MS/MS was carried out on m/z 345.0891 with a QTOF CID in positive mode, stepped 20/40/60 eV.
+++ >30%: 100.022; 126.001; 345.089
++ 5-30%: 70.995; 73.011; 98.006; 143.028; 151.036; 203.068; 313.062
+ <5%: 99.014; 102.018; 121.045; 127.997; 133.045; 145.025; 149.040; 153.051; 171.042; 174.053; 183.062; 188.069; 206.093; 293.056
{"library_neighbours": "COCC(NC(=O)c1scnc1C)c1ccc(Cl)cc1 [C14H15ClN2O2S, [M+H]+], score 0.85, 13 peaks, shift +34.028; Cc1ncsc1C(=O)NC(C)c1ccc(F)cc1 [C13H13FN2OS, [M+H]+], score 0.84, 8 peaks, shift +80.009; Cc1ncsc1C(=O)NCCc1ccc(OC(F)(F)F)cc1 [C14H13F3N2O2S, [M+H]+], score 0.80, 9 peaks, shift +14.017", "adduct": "[M+H]+", "candidate_formulas": "C20H12F4O (-1.8 ppm), C16H18ClFO5 (-2.5 ppm), C15H15F3N2O2S (+3.5 ppm), C13H15F2N4O3P (-9.2 ppm), C15H21ClN2OS2 (+10.0 ppm); 106 CHNOPSFCl formulas within 10 ppm", "formula": "C15H15F3N2O2S", "smiles": "COCC(NC(=O)c1scnc1C)c1cccc(C(F)(F)F)c1"}
